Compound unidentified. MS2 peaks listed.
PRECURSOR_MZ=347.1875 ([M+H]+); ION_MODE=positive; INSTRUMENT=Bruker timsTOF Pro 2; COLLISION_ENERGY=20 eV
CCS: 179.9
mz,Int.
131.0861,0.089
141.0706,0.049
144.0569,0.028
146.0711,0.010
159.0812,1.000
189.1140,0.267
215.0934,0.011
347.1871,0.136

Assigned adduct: [M+H]+. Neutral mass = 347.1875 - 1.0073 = 346.1802 Da.
Candidate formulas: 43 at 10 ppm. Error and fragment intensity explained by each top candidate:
C18H23FN4O2 -0.8 ppm, 100%
C21H22N4O +2.5 ppm, 100%
C14H19FN10 +6.9 ppm, 100%
C18H26N4OS -7.2 ppm, 100%
Same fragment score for C21H22N4O and C14H19FN10; reported formula C21H22N4O (error +2.5 ppm, RDBE 13).
Diagnostic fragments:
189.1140 C10H13N4+, loss of C11H10O
159.0812 C11H11O+, loss of C10H12N4
141.0706 C11H9+, loss of C10H14N4O
131.0861 C10H11+, loss of C11H12N4O
Likely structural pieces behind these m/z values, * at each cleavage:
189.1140 *N1CCN(c2ccc(C#N)cn2)CC1
159.0812 *C(=O)C1CC1c1ccccc1C
131.0861 *C1CC1c1ccccc1C
It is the C21H22N4O compound drawn as Cc1ccccc1C1CC1C(=O)N1CCN(c2ccc(C#N)cn2)CC1.
